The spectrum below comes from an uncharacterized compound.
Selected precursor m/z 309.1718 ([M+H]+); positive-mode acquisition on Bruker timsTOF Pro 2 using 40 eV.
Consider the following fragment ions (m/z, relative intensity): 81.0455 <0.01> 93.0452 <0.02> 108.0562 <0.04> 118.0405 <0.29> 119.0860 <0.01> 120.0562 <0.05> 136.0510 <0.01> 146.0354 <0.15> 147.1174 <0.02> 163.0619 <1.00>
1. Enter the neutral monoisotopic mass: 308.1637
2. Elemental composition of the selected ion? C18H21N4O+
3. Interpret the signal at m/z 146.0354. C7H4N3O+
4. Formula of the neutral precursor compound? C18H20N4O
5. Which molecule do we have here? N-[2-(4-ethylphenyl)propan-2-yl]-[1,2,4]triazolo[4,3-a]pyridine-6-carboxamide
6. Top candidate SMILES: CCc1ccc(C(C)(C)NC(=O)c2ccc3nncn3c2)cc1
